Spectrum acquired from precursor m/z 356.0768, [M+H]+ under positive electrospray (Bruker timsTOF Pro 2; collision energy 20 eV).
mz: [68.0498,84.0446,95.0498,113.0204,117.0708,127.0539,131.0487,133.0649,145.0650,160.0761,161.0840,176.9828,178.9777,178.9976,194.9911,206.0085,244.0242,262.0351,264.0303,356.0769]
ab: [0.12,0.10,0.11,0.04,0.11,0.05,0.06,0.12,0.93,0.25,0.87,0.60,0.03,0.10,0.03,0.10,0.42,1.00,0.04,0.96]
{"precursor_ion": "C16H16F2NO4S+", "formula": "C16H15F2NO4S", "rdbe": "9", "groups": "alcohol, sulfonamide, benzene ring, pyrrolidine, aryl fluoride", "smiles": "O=S(=O)(c1ccc(F)c(F)c1)N1CC(O)C(Oc2ccccc2)C1"}
